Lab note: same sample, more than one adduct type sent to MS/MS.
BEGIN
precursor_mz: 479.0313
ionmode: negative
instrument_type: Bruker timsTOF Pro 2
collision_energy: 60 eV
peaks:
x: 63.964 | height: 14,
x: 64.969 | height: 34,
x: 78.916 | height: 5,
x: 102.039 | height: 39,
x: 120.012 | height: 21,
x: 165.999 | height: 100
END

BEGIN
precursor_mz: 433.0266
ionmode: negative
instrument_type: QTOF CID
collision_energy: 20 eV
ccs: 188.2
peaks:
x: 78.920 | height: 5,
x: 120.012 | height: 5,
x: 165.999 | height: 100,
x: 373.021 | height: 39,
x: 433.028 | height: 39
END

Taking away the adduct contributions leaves 434.0331 from 479.0313 as [M+HCOO]-; 434.0339 from 433.0266 as [M-H]-.
FORMULA	C16H23BrN2O3S2
FRAGMENTS	from the [M+HCOO]- precursor, 165.999 C4H8NO2S2-, 120.012 C3H6NO2S-, 102.039 C4H8NS-, 64.969 HO2S-, 63.964 O2S-
SMILES	CC(C)(C(=O)NCCS(=O)(=O)N1CCSCC1)c1cccc(Br)c1
